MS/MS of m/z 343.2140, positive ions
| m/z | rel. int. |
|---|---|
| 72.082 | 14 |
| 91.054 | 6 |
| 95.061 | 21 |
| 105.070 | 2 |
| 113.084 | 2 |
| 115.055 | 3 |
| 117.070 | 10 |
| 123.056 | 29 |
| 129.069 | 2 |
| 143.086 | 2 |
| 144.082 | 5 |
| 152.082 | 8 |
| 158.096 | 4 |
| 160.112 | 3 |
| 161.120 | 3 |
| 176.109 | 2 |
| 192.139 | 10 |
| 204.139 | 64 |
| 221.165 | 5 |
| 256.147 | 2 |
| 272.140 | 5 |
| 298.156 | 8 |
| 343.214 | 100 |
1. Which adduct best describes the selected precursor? [M+H]+
2. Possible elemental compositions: C19H26N4O2 (+3.4 ppm), C15H32ClFN2O3 (-5.3 ppm), C16H32F2O3S (+7.9 ppm); 32 CHNOPSFCl formulas within 10 ppm
3. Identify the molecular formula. C19H26N4O2
4. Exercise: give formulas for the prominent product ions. 298.156 C17H20N3O2+, 204.139 C13H18NO+, 192.139 C12H18NO+, 152.082 C7H10N3O+, 123.056 C6H7N2O+, 117.070 C9H9+, 95.061 C5H7N2+, 72.082 C4H10N+
5. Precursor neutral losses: C2H7N (dimethylamine or ethylamine) to 298.156
6. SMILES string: CCN1CCOC(CNC(=O)Cc2ccnn2C)C1c1ccccc1
7. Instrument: Bruker timsTOF Pro 2
8. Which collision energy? stepped 20/40/60 eV
9. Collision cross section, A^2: 175.4
